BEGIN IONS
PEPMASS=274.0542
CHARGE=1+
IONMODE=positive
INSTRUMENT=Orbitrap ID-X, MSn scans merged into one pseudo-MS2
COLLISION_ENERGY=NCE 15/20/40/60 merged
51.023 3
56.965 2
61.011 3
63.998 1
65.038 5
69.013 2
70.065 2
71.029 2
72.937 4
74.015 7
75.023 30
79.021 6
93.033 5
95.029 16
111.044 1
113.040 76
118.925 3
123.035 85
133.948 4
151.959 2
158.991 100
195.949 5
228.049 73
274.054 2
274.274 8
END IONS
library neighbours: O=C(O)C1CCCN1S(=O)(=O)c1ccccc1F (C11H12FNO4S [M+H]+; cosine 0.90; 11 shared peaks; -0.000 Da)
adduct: [M+H]+
candidate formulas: C11H12FNO4S (-0.7 ppm), C6H13ClFN5O2S (+2.5 ppm), C8H10F3NO6 (+3.3 ppm), C8H13F2NO5S (-4.9 ppm); 15 CHNOPSFCl formulas within 5 ppm
formula: C11H12FNO4S
fragments: 228.049 C10H11FNO2S+, 158.991 C6H4FO2S+, 123.035 C3H9NO2S+, 95.029 C6H4F+, 75.023 C6H3+, 74.015 C6H2+, 65.038 C5H5+, 51.023 C4H3+
neutral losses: CH2O2 (formic acid (or H2O + CO)) to 228.049
smiles: O=C(O)C1CCCN1S(=O)(=O)c1ccc(F)cc1
name: 1-[(4-fluorophenyl)sulfonyl]-2-pyrrolidinecarboxylic acid
